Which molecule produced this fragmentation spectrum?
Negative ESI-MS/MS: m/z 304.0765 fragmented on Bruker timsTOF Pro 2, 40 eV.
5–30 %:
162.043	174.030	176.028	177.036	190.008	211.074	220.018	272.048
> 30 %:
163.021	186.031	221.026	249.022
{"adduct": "[M-H]-", "formula": "C14H15N3O3S", "groups": "ester, methoxy, thioether, pyridine, pyrimidine", "smiles": "n1c(SCC(=C)C)[nH]c(=O)c2c(C(=O)OC)cc(C)nc12"}
